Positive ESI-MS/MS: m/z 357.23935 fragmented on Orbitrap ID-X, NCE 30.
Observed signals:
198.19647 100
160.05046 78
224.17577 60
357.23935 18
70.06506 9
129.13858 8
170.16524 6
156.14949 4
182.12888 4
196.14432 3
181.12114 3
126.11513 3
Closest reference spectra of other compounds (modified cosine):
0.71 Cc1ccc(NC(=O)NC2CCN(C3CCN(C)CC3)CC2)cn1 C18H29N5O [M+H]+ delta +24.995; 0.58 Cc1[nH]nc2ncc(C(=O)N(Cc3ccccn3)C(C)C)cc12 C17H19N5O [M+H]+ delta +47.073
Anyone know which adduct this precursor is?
[M+H]+
Possible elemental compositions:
C19H36N2S2 (+0.2 ppm), C19H28N6O (-1.1 ppm), C24H30F2 (+1.4 ppm), C18H32N2O5 (+2.7 ppm); 13 CHNOPSFCl formulas within 5 ppm
Determine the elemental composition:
C19H28N6O
Proposed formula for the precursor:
C19H29N6O+
Peak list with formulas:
224.17577 C12H22N3O+, 198.19647 C11H24N3+, 182.12888 C9H16N3O+, 170.16524 C9H20N3+, 160.05046 C8H6N3O+, 156.14949 C8H18N3+, 129.13858 C7H17N2+, 70.06506 C4H8N+
2D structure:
CC(C)N1CCN(C2CCN(C(=O)Nc3cnn4ccccc34)C2)CC1
